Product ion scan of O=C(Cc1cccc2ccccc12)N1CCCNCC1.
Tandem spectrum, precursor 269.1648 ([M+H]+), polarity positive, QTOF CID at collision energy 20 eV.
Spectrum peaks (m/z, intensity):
101.1078 909
141.0703 245
226.1231 324
251.1549 26
269.1651 999
